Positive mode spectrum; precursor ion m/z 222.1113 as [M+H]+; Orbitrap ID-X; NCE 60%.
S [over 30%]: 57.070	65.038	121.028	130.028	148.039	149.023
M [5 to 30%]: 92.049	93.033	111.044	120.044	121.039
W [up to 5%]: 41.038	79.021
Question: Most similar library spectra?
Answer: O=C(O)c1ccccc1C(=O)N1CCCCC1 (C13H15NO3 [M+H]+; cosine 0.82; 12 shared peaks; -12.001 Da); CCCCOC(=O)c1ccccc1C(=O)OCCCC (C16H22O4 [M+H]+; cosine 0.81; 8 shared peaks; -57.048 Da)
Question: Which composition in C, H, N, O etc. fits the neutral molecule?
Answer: C12H15NO3
Question: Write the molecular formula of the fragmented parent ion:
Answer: C12H16NO3+
Question: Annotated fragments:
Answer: 149.023 C8H5O3+, 148.039 C8H6NO2+, 130.028 C8H4NO+, 121.028 C7H5O2+, 57.070 C4H9+
Question: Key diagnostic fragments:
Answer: 57.070 = butyl cation
Question: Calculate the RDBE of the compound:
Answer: 6
Question: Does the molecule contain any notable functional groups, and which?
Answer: carboxylic acid; amide; benzene ring
Question: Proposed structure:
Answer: CC(C)(C)NC(=O)c1ccccc1C(=O)O
